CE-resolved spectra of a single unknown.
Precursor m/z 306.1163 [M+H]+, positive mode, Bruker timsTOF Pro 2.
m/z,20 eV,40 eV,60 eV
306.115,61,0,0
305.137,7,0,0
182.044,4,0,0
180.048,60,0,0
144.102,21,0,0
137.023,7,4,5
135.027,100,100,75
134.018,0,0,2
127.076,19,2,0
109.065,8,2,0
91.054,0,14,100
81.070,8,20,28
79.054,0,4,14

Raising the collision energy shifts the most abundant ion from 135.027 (C8H7S+) to 91.054 (C7H7+).
From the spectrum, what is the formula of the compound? C16H19NO3S. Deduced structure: O=C(O)C1CCC(NC(=O)C2CSc3ccccc32)CC1. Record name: 4-(2,3-dihydro-1-benzothiophene-3-amido)cyclohexane-1-carboxylic acid.
